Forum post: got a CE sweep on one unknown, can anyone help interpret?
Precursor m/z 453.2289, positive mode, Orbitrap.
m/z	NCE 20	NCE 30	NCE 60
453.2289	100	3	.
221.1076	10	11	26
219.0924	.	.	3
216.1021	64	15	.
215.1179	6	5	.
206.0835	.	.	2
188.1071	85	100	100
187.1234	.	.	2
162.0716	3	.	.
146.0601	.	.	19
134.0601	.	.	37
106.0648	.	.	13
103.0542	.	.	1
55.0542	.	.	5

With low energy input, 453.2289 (C28H29N4O2+) is the prominent product ion; with high energy input, 188.1071 (C12H14NO+) is.
Question: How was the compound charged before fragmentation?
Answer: [M+H]+
Question: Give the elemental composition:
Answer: C28H28N4O2
Question: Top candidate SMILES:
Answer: c1ccccc1CC(NC(=O)C(C(C)C)N1Cc2ccccc2C1=O)c1nc2ccccc2[nH]1
